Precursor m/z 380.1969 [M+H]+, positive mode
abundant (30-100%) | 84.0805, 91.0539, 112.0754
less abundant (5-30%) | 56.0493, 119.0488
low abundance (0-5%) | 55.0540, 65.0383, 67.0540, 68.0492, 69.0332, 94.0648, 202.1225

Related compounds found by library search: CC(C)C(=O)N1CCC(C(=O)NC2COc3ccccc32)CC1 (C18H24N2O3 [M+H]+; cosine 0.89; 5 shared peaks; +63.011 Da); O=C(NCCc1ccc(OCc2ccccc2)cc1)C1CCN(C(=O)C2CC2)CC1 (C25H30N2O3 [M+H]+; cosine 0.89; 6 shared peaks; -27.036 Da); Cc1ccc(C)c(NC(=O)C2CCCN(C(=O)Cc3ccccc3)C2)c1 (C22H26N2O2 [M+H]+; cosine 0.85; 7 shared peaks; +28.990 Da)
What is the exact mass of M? 379.1896
Candidate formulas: C22H25N3O3 (+0.1 ppm), C14H26F5N3O3 (+0.5 ppm), C10H28F2N7O4P (-3.2 ppm); 30 CHNOPSFCl formulas within 5 ppm
Molecular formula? C22H25N3O3
Peaks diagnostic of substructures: 91.0539 = benzyl/tropylium; 84.0805 = tetrahydropyridinium (piperidine type)
Translate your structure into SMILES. O=C(NCc1ccccc1)C1CCN(C(=O)NC2COc3ccccc32)CC1
Instrument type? Orbitrap ID-X
CE: 60% (normalized)
